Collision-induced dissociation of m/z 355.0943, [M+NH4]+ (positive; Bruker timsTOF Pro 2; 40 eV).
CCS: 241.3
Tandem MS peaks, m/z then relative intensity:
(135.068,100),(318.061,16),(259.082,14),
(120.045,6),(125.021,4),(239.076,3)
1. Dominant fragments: 318.061 C13H14F2NO4S+; 135.068 C8H9NO+; 125.021 C4H4F3O+
2. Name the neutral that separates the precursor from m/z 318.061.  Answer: FH4N
3. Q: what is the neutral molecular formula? C13H14F3NO4S
4. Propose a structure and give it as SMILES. CS(=O)(=O)c1ccc2c(c1)N(C(=O)CCC(F)(F)F)CCO2
